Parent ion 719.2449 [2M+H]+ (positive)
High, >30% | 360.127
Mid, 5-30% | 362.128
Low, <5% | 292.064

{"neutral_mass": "359.1191", "formula": "C19H21NO4S", "groups": "amide, sulfone, benzene ring", "smiles": "C1CCC(Oc2cccc(NC(=O)c3cccc(S(C)(=O)=O)c3)c2)C1", "name": "N-[3-(cyclopentyloxy)phenyl]-3-methanesulfonylbenzamide", "instrument": "Bruker timsTOF Pro 2", "collision_energy": "20 eV", "ccs": "265.4"}
